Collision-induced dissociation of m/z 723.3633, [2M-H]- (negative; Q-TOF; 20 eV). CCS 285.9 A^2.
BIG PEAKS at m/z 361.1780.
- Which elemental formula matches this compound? C20H22N6O
- Peak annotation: 361.1780 C20H21N6O-
